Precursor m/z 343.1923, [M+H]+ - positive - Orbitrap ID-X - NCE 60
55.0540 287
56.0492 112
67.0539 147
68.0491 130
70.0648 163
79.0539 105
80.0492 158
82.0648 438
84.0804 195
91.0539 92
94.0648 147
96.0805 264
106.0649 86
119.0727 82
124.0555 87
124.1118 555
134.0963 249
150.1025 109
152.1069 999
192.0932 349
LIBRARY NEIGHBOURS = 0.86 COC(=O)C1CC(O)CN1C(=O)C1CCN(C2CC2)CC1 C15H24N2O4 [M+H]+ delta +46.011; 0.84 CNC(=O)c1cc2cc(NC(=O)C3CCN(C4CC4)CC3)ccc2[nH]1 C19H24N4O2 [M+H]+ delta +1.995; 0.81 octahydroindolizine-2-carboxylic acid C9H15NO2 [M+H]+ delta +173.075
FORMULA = C19H23FN4O
FRAGMENTS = 192.0932 C10H11FN3+; 152.1069 C9H14NO+; 134.0963 C9H12N+; 124.1118 C8H14N+; 96.0805 C6H10N+; 84.0804 C5H10N+; 82.0648 C5H8N+; 55.0540 C4H7+
DIAGNOSTIC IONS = 84.0804 = tetrahydropyridinium (piperidine type)
RDBE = 10
GROUPS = amide; tertiary amine; benzene ring; piperidine; pyrazole; aryl fluoride
SMILES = Cc1cc(NC(=O)C2CCN(C3CC3)CC2)n(-c2ccccc2F)n1
NAME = 1-cyclopropyl-N-[1-(2-fluorophenyl)-3-methyl-1H-pyrazol-5-yl]piperidine-4-carboxamide
